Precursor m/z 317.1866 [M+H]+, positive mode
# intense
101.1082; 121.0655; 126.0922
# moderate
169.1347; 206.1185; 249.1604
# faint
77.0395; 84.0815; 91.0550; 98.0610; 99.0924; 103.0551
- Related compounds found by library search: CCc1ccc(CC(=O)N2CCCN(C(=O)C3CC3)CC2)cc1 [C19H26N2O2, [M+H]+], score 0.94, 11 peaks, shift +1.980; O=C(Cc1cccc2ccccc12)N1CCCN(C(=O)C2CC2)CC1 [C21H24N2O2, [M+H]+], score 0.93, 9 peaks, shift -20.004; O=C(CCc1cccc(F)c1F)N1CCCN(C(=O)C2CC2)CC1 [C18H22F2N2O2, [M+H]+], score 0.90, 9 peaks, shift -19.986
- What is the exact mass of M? 316.1787
- Possible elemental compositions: C18H24N2O3 (+2.0 ppm), C17H29ClO3 (-3.8 ppm), C18H24F4 (-6.6 ppm), C16H23F3N2O (+9.7 ppm); 24 CHNOPSFCl formulas within 10 ppm
- Molecular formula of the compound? C18H24N2O3
- Which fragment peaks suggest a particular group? 91.0550 = benzyl/tropylium; 77.0395 = phenyl
- DBE: 8
- Resolved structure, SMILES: Cc1ccc(CC(=O)N2CCCN(C(=O)C3CC3)CC2)cc1O
- MS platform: Bruker timsTOF Pro 2
- CE: 40 eV
- CCS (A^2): 173.4
